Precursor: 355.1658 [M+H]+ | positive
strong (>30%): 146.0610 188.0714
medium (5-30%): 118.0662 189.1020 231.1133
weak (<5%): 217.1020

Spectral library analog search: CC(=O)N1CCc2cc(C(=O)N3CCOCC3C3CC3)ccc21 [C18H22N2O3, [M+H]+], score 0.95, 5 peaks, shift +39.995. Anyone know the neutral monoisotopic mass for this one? 354.1580. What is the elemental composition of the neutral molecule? C20H22N2O4. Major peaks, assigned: 231.1133 C13H15N2O2+, 189.1020 C11H13N2O+, 188.0714 C11H10NO2+, 146.0610 C9H8NO+, 118.0662 C8H8N+. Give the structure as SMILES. C1CN(C(C)=O)c2ccc(C(=O)NCCOc3ccc(OC)cc3)cc21. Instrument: Bruker timsTOF Pro 2. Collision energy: 40 eV. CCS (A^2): 193.4.
